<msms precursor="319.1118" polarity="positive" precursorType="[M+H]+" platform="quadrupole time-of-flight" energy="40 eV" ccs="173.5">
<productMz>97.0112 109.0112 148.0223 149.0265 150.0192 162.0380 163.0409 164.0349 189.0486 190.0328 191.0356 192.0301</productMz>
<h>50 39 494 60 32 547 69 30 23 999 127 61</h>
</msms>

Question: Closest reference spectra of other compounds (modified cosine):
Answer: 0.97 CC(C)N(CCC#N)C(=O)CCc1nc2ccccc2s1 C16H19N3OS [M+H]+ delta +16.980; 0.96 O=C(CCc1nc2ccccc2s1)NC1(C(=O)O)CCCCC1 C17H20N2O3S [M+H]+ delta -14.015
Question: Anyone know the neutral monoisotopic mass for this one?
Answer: 318.1038
Question: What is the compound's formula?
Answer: C16H18N2O3S
Question: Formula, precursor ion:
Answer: C16H19N2O3S+
Question: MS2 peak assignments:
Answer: 190.0328 C10H8NOS+; 162.0380 C9H8NS+; 148.0223 C8H6NS+
Question: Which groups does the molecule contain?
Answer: carboxylic acid; amide; benzene ring; thiazole
Question: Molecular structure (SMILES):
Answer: O=C(CCc1nc2ccccc2s1)NC1(C(=O)O)CCCC1
Question: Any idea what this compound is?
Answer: 1-[3-(1,3-benzothiazol-2-yl)propanamido]cyclopentane-1-carboxylic acid
